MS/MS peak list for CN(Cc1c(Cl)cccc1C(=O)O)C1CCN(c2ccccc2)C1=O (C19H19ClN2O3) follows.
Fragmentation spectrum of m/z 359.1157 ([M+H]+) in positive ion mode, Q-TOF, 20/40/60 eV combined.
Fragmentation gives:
No., Ion m/z, rel. int.
1, 77.039, 14
2, 89.039, 5
3, 104.050, 11
4, 106.066, 10
5, 117.058, 8
6, 125.016, 11
7, 132.045, 7
8, 132.081, 13
9, 147.068, 13
10, 153.011, 8
11, 160.076, 95
12, 169.006, 35
13, 182.037, 100
14, 226.063, 8
15, 341.106, 29
16, 359.116, 33
